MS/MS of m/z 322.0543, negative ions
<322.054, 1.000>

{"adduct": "[M-H]-", "candidate_formulas": "C18H13NO3S (-0.1 ppm), C16H7F2N5O (-0.9 ppm), C7H13ClF3N5O4 (+2.4 ppm), C12H19Cl2N3OS (-3.1 ppm); 39 CHNOPSFCl formulas within 5 ppm", "formula": "C18H13NO3S", "precursor_ion": "C18H12NO3S-", "instrument": "Orbitrap ID-X", "collision_energy": "NCE 20%"}
